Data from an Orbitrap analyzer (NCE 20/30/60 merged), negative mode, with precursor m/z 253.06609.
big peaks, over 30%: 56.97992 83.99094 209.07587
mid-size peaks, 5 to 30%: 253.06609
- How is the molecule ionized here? [M-H]-
- Molecular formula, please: C11H14N2O3S
- Ion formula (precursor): C11H13N2O3S-
- Which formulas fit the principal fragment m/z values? 209.07587 C10H13N2OS-; 83.99094 C3H2NS-
- Annotated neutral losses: CO2 (carbon dioxide) to 209.07587
- Anyone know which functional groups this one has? carboxylic acid, amide, piperidine, thiazole
- Molecular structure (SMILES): O=C(O)CC1CCCCN1C(=O)c1cncs1
